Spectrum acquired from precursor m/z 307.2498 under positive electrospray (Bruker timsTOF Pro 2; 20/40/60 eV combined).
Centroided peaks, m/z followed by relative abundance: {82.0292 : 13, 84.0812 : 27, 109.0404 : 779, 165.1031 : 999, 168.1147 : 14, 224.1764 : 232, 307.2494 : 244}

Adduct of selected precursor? [M+H]+. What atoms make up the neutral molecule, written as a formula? C17H30N4O. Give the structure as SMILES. CCCN(C(=O)c1cnn(CC(C)C)c1C)C1CCNCC1.
